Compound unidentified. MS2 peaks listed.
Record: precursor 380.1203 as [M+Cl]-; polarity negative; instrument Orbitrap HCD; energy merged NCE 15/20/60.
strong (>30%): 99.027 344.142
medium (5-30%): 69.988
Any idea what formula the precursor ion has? C18H23ClN3O2S-
What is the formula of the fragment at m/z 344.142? C18H22N3O2S-
Composition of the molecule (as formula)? C18H23N3O2S
Which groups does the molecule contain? amide, benzene ring
Annotated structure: CCCc1nnsc1C(=O)NCC1(c2ccccc2)CCOCC1
